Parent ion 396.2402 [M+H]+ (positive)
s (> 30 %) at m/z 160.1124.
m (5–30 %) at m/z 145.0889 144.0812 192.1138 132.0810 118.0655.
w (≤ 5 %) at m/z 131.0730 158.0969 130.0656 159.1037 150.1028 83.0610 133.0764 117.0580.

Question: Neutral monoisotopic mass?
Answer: 395.2321
Question: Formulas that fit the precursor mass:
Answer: C17H32F3N5S (-0.3 ppm), C22H29N5O2 (+2.0 ppm), C18H35ClFN3O3 (-5.5 ppm), C16H34FN5O3S (-9.4 ppm); 36 CHNOPSFCl formulas within 10 ppm
Question: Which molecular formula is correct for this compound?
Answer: C22H29N5O2
Question: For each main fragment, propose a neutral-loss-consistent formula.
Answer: 192.1138 C10H14N3O+, 160.1124 C11H14N+, 145.0889 C10H11N+, 144.0812 C10H10N+, 132.0810 C9H10N+
Question: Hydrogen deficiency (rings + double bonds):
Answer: 11
Question: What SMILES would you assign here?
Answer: CC(=O)NC1CN(C(=O)C2(c3ccc(N(C)C)cc3)CC2)CC1c1nccn1C
Question: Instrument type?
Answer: Bruker timsTOF Pro 2
Question: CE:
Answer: 40 eV
Question: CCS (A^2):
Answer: 197.2
